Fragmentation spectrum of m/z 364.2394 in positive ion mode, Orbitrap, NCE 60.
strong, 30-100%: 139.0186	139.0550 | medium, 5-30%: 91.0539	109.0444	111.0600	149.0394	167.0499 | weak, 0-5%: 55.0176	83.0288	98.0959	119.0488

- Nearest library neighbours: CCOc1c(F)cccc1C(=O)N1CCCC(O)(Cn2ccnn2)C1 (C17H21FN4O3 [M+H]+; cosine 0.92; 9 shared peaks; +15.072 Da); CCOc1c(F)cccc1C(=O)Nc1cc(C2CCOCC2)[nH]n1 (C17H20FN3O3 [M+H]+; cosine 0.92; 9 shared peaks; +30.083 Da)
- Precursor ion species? [M+H]+
- Formula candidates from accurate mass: C20H30FN3O2 (-0.2 ppm), C13H30FN9S (-2.1 ppm), C22H34ClNO (-2.1 ppm), C15H31ClFN7 (+2.1 ppm), C18H35FNO3P (-4.8 ppm); 12 CHNOPSFCl formulas within 5 ppm
- What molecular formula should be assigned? C20H30FN3O2
- Product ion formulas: 139.0550 C8H8FO+, 139.0186 C7H4FO2+, 91.0539 C7H7+
- Anyone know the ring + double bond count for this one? 7
- Substructures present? amide; tertiary amine; benzene ring; piperidine; piperazine; aryl fluoride
- Compound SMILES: CCOc1c(F)cccc1C(=O)N1CCC(CN2CCN(C)CC2)CC1
